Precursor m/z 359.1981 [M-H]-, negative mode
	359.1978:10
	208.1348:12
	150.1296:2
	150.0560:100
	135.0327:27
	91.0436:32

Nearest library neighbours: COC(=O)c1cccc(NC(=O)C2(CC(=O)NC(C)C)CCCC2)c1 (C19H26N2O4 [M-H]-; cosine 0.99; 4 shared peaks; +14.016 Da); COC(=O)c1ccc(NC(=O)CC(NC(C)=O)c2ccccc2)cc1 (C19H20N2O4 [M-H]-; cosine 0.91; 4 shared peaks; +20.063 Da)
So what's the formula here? C20H28N2O4
Substructures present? ester, amide, methoxy, benzene ring
Structure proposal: COC(=O)c1cccc(NC(=O)C2(CC(=O)NC(C)(C)C)CCCC2)c1
Identify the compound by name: methyl 3-{1-[(tert-butylcarbamoyl)methyl]cyclopentaneamido}benzoate
Which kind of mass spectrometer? Bruker timsTOF Pro 2
Which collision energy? stepped 20/40/60 eV
Collision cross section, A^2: 192.2
